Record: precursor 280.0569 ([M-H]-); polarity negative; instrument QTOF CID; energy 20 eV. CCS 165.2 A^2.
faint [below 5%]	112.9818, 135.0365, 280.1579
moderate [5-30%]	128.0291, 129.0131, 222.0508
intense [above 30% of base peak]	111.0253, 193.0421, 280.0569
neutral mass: 281.0634
precursor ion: C12H11FN3O2S-
fragments: 222.0508 C10H9FN3S-; 128.0291 C4H6N3S-; 112.9818 C3HN2OS-; 111.0253 C6H4FO-
formula: C12H12FN3O2S
rdbe: 8
groups: amide, benzene ring, aryl fluoride
smiles: CCc1nnc(NC(=O)COc2ccc(F)cc2)s1
